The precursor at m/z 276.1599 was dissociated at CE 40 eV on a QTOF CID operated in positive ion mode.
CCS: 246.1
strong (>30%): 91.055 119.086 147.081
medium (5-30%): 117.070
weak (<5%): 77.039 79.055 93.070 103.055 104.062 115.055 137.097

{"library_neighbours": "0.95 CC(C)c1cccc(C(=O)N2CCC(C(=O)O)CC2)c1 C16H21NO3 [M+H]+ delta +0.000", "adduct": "[M+H]+", "neutral_mass": "275.1521", "candidate_formulas": "C9H21N7OS (-0.7 ppm), C16H21NO3 (+1.7 ppm), C11H22ClN5O (+4.9 ppm), C11H21F4NO2 (+6.5 ppm), C14H18FN5 (-7.3 ppm); 9 CHNOPSFCl formulas within 10 ppm", "formula": "C16H21NO3", "name": "3-cyclopropyl-2-{[3-(propan-2-yl)phenyl]formamido}propanoic acid", "smiles": "CC(C)c1cccc(C(=O)NC(CC2CC2)C(=O)O)c1"}
